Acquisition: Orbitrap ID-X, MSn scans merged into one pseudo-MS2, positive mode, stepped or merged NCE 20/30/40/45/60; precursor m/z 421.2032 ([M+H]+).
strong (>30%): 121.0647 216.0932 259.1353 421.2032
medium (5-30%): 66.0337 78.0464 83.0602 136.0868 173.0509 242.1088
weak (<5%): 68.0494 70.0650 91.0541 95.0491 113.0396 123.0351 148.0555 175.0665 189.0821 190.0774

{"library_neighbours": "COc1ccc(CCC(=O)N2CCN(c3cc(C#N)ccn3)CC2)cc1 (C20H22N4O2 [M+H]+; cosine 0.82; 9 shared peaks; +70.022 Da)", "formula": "C24H25FN4O2", "diagnostic_ions": "121.0647 = methoxybenzyl, 91.0541 = benzyl/tropylium", "rdbe": "14", "groups": "amide; methoxy; benzene ring; piperazine; aryl fluoride", "smiles": "COc1ccc(CCC(=O)N2CCN(c3ccc(-c4ccc(F)cc4)nn3)CC2)cc1"}
